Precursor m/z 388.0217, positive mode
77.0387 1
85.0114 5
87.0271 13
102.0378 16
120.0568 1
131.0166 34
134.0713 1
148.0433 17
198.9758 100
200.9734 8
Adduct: [M+H]+
Formula: C15H18BrNO4S
Fragments: 198.9758 C8H8BrO+; 148.0433 C5H10NO2S+; 131.0166 C5H7O2S+
Rdbe: 7
Smiles: C(CC(=O)NC1(C(=O)O)CCSC1)c1ccc(OC)c(Br)c1
Instrument: Bruker timsTOF Pro 2
Collision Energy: 40 eV
Ccs: 171.0
